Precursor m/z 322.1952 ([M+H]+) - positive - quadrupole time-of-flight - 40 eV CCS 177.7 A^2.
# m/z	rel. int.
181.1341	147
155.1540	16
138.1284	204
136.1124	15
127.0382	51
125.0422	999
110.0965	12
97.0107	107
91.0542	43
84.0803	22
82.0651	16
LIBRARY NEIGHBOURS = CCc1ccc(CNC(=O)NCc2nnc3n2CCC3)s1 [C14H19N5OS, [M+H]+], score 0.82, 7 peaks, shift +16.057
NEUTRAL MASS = 321.1875
FORMULA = C17H27N3OS
FRAGMENTS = 181.1341 C10H17N2O+, 138.1284 C9H16N+, 125.0422 C7H9S+, 97.0107 C5H5S+, 91.0542 C7H7+
SMILES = C(C(=C)C)N1CCC(NC(=O)NC(C)c2ccc(C)s2)CC1
